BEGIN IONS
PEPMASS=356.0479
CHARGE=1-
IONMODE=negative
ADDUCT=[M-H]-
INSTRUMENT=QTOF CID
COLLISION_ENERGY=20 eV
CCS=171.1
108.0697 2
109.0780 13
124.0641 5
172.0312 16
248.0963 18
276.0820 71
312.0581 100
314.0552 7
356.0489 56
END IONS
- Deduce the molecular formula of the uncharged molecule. C14H16ClN3O4S
- Which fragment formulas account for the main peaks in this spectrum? 312.0581 C13H15ClN3O2S-, 276.0820 C13H14N3O2S-, 109.0780 C6H9N2-
- What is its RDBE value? 8
- Detected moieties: carboxylic acid, aniline nitrogen, sulfonamide, benzene ring, imidazole, aryl chloride
- Putative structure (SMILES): Cc1cc(Cl)c(C(=O)O)cc1NS(=O)(=O)c1c[nH]c(C(C)C)n1
